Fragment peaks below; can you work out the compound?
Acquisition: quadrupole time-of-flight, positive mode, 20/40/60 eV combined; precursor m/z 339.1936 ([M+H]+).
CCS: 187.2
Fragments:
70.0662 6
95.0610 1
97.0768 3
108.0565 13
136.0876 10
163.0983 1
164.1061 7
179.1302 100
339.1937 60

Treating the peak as [M+H]+ leaves a neutral of 339.1936 - 1.0073 = 338.1863 Da.
Tolerance 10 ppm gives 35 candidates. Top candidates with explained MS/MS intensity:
C15H23FN6O2 -1.0 ppm, 100%
C18H22N6O +2.4 ppm, 100%
C17H26N2O5 +6.4 ppm, 100%
Fragment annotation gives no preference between C18H22N6O and C17H26N2O5; C18H22N6O is the formula (+2.4 ppm, RDBE 11).
Going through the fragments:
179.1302 C9H15N4+, loss of C9H8N2O
136.0876 C7H10N3+, loss of C11H13N3O
108.0565 C5H6N3+, loss of C13H17N3O
97.0768 C5H9N2+, loss of C13H14N4O
70.0662 C4H8N+, loss of C14H15N5O
What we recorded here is 3-methyl-2-{[4-(1-methyl-1H-pyrazol-4-yl)piperazin-1-yl]methyl}-3,4-dihydroquinazolin-4-one, with formula C18H22N6O and SMILES Cn1cc(N2CCN(Cc3nc4ccccc4c(=O)n3C)CC2)cn1.
